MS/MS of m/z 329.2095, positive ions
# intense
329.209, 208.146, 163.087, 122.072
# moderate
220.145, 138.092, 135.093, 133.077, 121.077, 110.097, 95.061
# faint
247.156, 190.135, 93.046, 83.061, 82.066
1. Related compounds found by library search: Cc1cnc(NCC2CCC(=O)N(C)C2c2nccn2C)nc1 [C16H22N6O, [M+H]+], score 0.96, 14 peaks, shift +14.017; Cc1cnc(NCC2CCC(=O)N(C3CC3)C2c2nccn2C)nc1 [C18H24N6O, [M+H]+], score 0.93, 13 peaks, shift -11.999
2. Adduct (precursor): [M+H]+
3. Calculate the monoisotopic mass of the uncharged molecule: 328.2012
4. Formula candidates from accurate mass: C14H25FN6O2 (-0.2 ppm), C16H29ClN4O (-2.3 ppm), C17H24N6O (+3.2 ppm), C13H29FN2O6 (+3.8 ppm), C18H29FO4 (-8.4 ppm); 24 CHNOPSFCl formulas within 10 ppm
5. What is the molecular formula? C17H24N6O
6. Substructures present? lactam, imidazole, pyrimidine
7. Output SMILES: c1(C)cnc(NCC2CCC(=O)N(CC)C2c2nccn2C)nc1
8. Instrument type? Bruker timsTOF Pro 2
9. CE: stepped 20/40/60 eV
10. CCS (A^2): 176.1
